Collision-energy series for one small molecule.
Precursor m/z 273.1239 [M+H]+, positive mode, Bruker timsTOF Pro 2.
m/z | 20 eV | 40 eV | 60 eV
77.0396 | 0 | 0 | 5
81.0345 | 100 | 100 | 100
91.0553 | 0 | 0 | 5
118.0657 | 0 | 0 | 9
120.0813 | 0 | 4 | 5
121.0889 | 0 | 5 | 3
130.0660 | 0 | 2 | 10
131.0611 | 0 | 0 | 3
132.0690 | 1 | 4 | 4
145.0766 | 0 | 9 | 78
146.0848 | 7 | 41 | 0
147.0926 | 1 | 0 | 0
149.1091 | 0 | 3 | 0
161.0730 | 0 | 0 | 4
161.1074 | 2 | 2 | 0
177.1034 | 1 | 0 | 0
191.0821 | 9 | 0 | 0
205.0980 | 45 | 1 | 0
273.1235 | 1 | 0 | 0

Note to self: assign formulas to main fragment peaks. 205.0980 C11H13N2O2+, 146.0848 C9H10N2+, 145.0766 C9H9N2+, 130.0660 C9H8N+, 81.0345 C5H5O+
Top-ranked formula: C15H16N2O3
Give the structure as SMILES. Cc1ccc(NCc2ccco2)cc1N1CCOC1=O
